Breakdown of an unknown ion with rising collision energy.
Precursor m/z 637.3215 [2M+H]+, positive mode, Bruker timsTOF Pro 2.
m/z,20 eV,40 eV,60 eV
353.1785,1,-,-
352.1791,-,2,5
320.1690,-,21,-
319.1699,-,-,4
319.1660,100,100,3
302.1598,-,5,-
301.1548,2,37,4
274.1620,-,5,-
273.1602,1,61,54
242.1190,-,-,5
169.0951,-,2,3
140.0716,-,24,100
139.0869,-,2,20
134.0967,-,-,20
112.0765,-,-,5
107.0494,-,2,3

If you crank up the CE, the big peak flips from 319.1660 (C17H23N2O4+) to 140.0716 (C7H10NO2+).
1. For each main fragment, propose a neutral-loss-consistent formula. 319.1660 C17H23N2O4+; 301.1548 C17H21N2O3+; 273.1602 C16H21N2O2+; 140.0716 C7H10NO2+; 139.0869 C7H11N2O+; 134.0967 C9H12N+
2. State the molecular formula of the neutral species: C17H22N2O4
3. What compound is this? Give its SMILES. CN1CCC(C(=O)NCC(C)(C(=O)O)c2ccccc2)CC1=O
4. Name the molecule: 2-methyl-3-[(1-methyl-2-oxopiperidin-4-yl)formamido]-2-phenylpropanoic acid
